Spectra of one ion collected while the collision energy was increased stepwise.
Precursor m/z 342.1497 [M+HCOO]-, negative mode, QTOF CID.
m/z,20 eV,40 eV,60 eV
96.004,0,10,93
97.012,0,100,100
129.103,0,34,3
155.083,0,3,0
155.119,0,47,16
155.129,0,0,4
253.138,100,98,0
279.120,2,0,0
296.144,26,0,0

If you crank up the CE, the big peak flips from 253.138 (C13H21N2OS-) to 97.012 (C5H5S-).
FORMULA: C14H23N3O2S
NAME: 2-(carbamoylamino)-3-methyl-N-[1-(thiophen-2-yl)propan-2-yl]pentanamide
SMILES: CCC(C)C(NC(N)=O)C(=O)NC(C)Cc1cccs1
